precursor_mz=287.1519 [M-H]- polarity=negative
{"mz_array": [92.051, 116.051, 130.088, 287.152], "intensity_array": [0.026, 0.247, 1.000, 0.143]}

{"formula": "C15H20N4O2", "fragments": "130.088 C6H12NO2-", "rdbe": "8", "smiles": "CCC(C)N(CC(=O)O)Cc1cn(-c2ccccc2)nn1", "name": "2-[(butan-2-yl)[(1-phenyl-1H-1,2,3-triazol-4-yl)methyl]amino]acetic acid", "instrument": "Bruker timsTOF Pro 2", "collision_energy": "stepped 20/40/60 eV", "ccs": "174.0"}
